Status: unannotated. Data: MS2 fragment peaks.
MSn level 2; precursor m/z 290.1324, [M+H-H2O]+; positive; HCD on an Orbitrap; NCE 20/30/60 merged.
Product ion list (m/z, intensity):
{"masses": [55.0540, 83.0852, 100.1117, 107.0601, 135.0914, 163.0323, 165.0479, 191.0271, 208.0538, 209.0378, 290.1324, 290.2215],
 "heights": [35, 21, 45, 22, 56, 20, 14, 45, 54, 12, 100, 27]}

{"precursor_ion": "C15H20N3OS+", "fragments": "208.0538 C9H10N3OS+, 135.0914 C8H11N2+, 100.1117 C6H14N+", "formula": "C15H21N3O2S", "rdbe": "7", "smiles": "Cc1nc(-c2c[nH]c(C(=O)NC(C)(C)C(C)(C)O)c2)cs1"}
